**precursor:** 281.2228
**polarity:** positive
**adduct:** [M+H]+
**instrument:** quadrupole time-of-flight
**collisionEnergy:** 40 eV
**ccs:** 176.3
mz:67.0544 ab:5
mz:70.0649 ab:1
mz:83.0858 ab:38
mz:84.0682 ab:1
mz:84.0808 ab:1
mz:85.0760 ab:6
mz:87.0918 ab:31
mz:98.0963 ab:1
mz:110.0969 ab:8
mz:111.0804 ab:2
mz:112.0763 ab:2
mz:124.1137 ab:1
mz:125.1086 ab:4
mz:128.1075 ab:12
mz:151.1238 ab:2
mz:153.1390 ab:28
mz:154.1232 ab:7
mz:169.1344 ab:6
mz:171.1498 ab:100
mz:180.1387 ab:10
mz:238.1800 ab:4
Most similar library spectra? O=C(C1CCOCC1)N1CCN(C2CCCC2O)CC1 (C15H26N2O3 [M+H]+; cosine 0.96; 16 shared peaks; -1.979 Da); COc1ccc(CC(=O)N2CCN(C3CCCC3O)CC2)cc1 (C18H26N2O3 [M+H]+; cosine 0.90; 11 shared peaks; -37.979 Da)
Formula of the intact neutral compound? C16H28N2O2
What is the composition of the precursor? C16H29N2O2+
Which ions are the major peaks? 180.1387 C11H18NO+; 171.1498 C9H19N2O+; 154.1232 C9H16NO+; 153.1390 C9H17N2+; 128.1075 C7H14NO+; 110.0969 C7H12N+; 87.0918 C4H11N2+; 83.0858 C6H11+
2D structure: C1CN(C2CCCC2O)CCN1C(=O)CC1CCCC1
